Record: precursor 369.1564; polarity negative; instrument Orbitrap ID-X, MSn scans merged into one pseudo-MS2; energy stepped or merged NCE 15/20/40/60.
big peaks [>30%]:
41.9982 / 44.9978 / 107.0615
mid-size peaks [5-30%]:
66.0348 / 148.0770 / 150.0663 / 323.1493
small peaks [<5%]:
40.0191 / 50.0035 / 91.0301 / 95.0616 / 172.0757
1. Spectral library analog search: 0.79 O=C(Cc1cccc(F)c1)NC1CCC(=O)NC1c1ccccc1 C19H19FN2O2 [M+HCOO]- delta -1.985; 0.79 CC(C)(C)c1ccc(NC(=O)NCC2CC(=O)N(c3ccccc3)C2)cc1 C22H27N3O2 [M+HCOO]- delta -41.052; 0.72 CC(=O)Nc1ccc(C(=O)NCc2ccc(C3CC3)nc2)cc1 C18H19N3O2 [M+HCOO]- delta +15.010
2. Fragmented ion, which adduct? [M+HCOO]-
3. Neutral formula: C18H20N4O2
4. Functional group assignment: lactam; urea; benzene ring; pyridine
5. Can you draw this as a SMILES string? Cc1ccc(N2CC(NC(=O)Nc3cccc(C)n3)CC2=O)cc1
